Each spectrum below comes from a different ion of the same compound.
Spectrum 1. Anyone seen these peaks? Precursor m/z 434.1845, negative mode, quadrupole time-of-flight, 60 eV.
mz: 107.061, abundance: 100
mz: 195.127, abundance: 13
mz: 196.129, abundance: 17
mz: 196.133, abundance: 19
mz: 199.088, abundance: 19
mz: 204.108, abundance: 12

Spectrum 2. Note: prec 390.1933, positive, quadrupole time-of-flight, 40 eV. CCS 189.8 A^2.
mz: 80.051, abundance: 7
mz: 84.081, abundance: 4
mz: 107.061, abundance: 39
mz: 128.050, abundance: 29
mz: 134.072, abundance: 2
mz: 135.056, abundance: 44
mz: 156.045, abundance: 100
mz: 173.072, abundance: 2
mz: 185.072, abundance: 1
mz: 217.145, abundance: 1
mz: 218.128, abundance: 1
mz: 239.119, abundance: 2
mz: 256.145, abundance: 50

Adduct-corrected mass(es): 389.1863 from 434.1845 as [M+HCOO]-, 389.1860 from 390.1933 as [M+H]+.
1. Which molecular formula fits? C22H23N5O2
2. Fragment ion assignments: from the [M+H]+ precursor, 256.145 C15H18N3O+; 156.045 C10H6NO+; 135.056 C7H7N2O+; 128.050 C9H6N+; 107.061 C6H7N2+
3. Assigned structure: C(=O)(NC1CCN(C(=O)c2cncc3ccccc23)C1C)C1CC1c1c[nH]cn1
